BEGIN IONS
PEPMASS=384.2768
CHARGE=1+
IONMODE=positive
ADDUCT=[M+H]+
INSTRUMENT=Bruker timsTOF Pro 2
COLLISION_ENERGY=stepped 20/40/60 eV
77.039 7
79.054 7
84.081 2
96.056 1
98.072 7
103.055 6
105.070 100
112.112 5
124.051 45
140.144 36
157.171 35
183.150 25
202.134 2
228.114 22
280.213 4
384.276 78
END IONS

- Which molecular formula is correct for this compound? C22H33N5O
- Putative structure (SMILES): CCN1CCC(CCNC(=O)Nc2nn(C(C)c3ccccc3)cc2C)CC1
